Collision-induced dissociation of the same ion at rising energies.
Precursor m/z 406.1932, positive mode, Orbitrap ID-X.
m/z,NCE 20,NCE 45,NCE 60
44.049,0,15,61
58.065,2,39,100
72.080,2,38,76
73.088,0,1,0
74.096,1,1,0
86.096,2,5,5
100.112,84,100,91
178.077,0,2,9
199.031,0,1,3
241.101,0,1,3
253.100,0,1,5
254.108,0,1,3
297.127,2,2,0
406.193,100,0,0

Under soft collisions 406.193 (C26H29ClNO+) leads; under hard collisions 58.065 (C3H8N+) leads.
{"adduct": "[M+H]+", "fragments": "100.112 C6H14N+; 72.080 C4H10N+; 58.065 C3H8N+; 44.049 C2H6N+", "formula": "C26H28ClNO", "class": "Phenylpropanoids and polyketides / Stilbenes", "name": "Enclomiphene", "smiles": "C(CN(CC)CC)Oc1ccc(C(=C(Cl)c2ccccc2)c2ccccc2)cc1"}
